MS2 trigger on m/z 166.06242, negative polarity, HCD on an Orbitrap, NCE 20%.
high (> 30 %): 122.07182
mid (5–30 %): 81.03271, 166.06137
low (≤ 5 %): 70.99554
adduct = [M-H]-
candidate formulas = C7H9N3O2 (+1.3 ppm)
formula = C7H9N3O2
fragments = 122.07182 C6H8N3-; 81.03271 C3H3N3-
groups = carboxylic acid
smiles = O=C(O)C1CCc2nncn2C1
